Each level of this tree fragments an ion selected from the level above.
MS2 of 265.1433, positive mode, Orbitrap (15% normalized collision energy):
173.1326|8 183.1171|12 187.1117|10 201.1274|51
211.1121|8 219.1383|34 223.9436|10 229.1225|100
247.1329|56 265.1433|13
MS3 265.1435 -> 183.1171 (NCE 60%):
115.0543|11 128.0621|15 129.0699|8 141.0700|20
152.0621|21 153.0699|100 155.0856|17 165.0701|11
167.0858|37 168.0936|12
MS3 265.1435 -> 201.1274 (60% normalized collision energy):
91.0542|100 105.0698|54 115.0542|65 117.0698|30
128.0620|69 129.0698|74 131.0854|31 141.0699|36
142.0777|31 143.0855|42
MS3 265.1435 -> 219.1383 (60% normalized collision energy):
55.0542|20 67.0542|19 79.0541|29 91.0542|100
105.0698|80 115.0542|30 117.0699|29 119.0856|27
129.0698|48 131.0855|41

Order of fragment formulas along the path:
C15H21O4+ -(CH6O4)-> C14H15+
C15H21O4+ -(CH4O3)-> C14H17O+
C15H21O4+ -(CH2O2)-> C14H19O2+
What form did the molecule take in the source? [M+H-H2O]+
Neutral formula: C15H22O5
Based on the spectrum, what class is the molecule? Terpene lactones
Canonical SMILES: C=C1C(=O)OC2C1CCC(C)C(CCC(=O)O)C2(C)O
